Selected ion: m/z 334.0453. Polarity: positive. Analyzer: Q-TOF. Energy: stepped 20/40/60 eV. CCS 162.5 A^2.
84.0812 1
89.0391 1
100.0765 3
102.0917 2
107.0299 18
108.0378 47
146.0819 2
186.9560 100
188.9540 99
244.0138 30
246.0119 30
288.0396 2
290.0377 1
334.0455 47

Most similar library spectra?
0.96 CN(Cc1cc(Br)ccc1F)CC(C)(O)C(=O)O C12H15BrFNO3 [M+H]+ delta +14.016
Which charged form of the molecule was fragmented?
[M+H]+
Which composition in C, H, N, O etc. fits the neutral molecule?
C13H17BrFNO3
Which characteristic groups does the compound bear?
carboxylic acid, alcohol, tertiary amine, benzene ring, aryl fluoride, aryl bromide
What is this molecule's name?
3-{[(5-bromo-2-fluorophenyl)methyl](ethyl)amino}-2-hydroxy-2-methylpropanoic acid
What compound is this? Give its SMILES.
CCN(Cc1cc(Br)ccc1F)CC(C)(O)C(=O)O
